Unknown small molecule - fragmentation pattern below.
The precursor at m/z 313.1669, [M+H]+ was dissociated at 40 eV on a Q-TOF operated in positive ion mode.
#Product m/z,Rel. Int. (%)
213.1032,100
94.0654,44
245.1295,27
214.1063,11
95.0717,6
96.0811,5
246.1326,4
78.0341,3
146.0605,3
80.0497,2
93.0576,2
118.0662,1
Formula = C17H20N4O2
Smiles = O(CCN1CC(OC)CC1c1ncc[nH]1)c1ccc(C#N)cc1
